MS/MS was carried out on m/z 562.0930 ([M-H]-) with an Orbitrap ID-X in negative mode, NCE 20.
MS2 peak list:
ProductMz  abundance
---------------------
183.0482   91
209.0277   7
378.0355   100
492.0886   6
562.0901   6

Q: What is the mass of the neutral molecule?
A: 563.1001
Q: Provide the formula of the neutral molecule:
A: C25H20F7NO4S
Q: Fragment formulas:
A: 492.0886 C22H17F7NO2S-; 209.0277 C10H9O3S-; 183.0482 C9H11O2S-
Q: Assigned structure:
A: O=C(Cc1ccc(S(=O)(=O)CC)cc1)Nc1ccc(-c2ccc(C(O)(C(F)(F)F)C(F)(F)F)cc2F)cc1
